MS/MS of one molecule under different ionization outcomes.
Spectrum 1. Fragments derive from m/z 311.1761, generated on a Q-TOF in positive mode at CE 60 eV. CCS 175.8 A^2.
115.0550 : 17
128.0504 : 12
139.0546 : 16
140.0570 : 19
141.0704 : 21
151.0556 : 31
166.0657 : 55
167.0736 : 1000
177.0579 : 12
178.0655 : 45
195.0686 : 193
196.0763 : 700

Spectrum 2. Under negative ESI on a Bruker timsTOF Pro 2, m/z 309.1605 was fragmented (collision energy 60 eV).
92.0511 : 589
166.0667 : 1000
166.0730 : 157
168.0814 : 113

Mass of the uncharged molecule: 310.1688 from 311.1761 as [M+H]+, 310.1678 from 309.1605 as [M-H]-.
FORMULA: C19H22N2O2
FRAGMENTS: from the [M-H]- precursor, 168.0814 C12H10N-, 166.0667 C12H8N-, 92.0511 C6H6N-
SMILES: O=C(NCCC1CCCO1)c1ccccc1Nc1ccccc1
NAME: N-[2-(oxolan-2-yl)ethyl]-2-(phenylamino)benzamide
